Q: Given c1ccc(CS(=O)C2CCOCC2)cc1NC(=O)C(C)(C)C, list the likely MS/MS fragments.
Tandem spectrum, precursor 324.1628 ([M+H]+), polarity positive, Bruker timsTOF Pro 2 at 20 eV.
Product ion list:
mz <- c(324.163, 240.106, 222.095, 190.123)
intensity <- c(11, 26, 4, 100)
Ion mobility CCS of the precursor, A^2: 177.5
